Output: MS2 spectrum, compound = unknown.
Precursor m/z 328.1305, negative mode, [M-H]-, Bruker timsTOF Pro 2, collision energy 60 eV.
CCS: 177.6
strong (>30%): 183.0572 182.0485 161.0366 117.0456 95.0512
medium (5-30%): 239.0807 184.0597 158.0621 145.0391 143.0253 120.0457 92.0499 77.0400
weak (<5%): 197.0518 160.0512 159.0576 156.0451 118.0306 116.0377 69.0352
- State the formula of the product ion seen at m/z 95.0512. C6H7O-
- What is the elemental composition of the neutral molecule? C17H19N3O4
- Compute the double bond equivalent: 10
- Structural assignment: c1(C(=O)NCCC(N)=O)ccccc1NC(=O)c1ccc(CC)o1
